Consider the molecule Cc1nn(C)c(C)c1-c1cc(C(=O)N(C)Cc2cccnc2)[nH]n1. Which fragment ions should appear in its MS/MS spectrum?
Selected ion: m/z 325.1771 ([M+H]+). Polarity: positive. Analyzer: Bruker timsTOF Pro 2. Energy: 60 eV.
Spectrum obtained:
{"productMz": [77.0390, 92.0498, 94.0652, 131.0609, 132.0686, 147.0925, 148.0874, 203.0926],
 "y": [13, 38, 15, 26, 28, 20, 100, 16],
 "ion": ["C6H5+", "C6H6N+", "C6H8N+", "C8H7N2+", "C8H8N2+", "", "", "C10H11N4O+"]}
CCS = 190.5
